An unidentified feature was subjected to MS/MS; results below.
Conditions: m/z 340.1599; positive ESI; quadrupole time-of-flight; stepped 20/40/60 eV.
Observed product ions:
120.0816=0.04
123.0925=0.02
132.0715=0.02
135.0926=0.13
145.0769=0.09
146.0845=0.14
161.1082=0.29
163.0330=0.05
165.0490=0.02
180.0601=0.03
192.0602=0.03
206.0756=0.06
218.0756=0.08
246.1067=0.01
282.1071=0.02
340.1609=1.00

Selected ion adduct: [M+H]+. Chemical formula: C18H21N5S. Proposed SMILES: Cc1nccc(C2CCCN(c3ncnc4sc(C)c(C)c34)C2)n1.
